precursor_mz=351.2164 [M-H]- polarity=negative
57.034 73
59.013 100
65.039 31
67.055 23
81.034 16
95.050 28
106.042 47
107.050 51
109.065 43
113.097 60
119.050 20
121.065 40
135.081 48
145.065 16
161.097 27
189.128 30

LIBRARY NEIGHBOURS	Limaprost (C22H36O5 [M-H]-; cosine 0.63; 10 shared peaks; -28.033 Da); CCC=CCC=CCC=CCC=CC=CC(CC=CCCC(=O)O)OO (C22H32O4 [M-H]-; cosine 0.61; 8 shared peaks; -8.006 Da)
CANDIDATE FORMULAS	C18H31F3O3 (+3.3 ppm), C24H32S (+3.4 ppm), C20H32O5 (-3.7 ppm), C16H28F4N4 (-3.8 ppm), C16H28N6O3 (+3.9 ppm); 12 CHNOPSFCl formulas within 5 ppm
FORMULA	C20H32O5
FRAGMENTS	113.097 C7H13O-, 59.013 C2H3O2-, 57.034 C3H5O-
RDBE	5
CLASS	Lipids and lipid-like molecules > Fatty Acyls > Eicosanoids
NAME	Prostaglandin E2
SMILES	CCCCCC(O)C=CC1C(O)CC(=O)C1CC=CCCCC(=O)O
INSTRUMENT	Orbitrap ID-X
COLLISION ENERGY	NCE 60%
